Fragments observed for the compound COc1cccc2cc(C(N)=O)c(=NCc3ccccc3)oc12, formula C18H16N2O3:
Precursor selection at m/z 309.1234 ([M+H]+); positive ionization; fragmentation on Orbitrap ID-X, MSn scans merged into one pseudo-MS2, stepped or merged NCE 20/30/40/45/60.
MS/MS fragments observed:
- ABUNDANT: 65.0384, 91.0540, 309.1231
- LESS ABUNDANT: 292.0969
- LOW ABUNDANCE: 51.0229, 63.0228, 202.0497
